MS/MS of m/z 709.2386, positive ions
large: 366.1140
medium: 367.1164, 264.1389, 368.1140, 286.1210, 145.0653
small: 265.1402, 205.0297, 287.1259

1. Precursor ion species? [2M+Na]+
2. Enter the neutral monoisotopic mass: 343.1242
3. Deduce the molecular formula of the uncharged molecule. C19H21NO3S
4. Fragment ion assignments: 366.1140 C19H21NNaO3S+; 286.1210 C18H17NNaO+
5. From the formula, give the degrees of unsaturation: 10
6. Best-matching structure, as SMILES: CS(=O)(=O)CC(NC(=O)c1ccc2c(c1)CCC2)c1ccccc1
7. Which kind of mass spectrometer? Bruker timsTOF Pro 2
8. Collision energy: 60 eV
9. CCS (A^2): 272.4
